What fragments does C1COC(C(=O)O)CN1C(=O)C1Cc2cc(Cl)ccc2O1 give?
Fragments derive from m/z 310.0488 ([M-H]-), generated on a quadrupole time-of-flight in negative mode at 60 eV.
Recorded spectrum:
data:
  87.008: 17
  100.039: 10
  129.036: 7
  130.050: 37
  150.994: 69
  153.011: 100
  158.063: 9
  164.004: 7
  165.006: 31
  165.012: 6
  178.007: 57
  192.023: 17
